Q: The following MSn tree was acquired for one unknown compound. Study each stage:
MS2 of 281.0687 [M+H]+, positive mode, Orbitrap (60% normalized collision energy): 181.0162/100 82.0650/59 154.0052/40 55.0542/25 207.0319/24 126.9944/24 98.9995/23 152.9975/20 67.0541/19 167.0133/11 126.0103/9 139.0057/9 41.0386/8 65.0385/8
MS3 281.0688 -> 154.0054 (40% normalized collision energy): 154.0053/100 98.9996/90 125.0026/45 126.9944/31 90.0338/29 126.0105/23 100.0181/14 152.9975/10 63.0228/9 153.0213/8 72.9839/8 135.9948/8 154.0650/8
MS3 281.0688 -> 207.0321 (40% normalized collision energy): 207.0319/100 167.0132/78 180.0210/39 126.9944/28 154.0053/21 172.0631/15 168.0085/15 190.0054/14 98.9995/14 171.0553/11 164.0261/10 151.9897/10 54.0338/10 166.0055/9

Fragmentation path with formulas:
C13H14ClN2O3+ -(C6H9NO2)-> C7H5ClNO+
C13H14ClN2O3+ -(C3H6O2)-> C10H8ClN2O+
FORMULA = C13H13ClN2O3
SMILES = O=C(O)C1CCN(c2noc3ccc(Cl)cc23)CC1
